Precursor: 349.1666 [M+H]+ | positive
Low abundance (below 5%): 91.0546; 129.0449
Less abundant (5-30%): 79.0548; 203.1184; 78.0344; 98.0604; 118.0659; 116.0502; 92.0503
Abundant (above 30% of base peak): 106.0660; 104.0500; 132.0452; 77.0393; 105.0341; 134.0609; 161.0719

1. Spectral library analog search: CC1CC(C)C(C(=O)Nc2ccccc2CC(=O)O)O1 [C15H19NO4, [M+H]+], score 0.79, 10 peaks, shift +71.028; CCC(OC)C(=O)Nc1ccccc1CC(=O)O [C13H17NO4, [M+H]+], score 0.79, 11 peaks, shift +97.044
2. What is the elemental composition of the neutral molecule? C20H20N4O2
3. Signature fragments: 105.0341 = benzoyl; 77.0393 = phenyl
4. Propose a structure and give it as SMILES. O=C(c1cccc(NCc2noc(-c3ccccc3)n2)c1)N1CCCC1
5. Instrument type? Bruker timsTOF Pro 2
6. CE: 60 eV
7. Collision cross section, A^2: 186.1
